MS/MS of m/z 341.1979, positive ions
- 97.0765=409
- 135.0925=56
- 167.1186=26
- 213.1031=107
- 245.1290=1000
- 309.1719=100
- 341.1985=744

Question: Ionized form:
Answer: [M+H]+
Question: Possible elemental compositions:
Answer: C12H24N10S (0.0 ppm), C19H24N4O2 (+2.1 ppm), C18H29ClN2O2 (-3.3 ppm), C9H28N10S2 (-9.9 ppm); 39 CHNOPSFCl formulas within 10 ppm
Question: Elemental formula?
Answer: C19H24N4O2
Question: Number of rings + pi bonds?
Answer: 10
Question: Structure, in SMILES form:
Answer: COC1CC(c2nc(C)c(C)[nH]2)N(CCOc2ccc(C#N)cc2)C1
Question: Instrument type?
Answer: Bruker timsTOF Pro 2
Question: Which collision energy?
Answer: 20 eV
Question: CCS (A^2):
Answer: 184.7
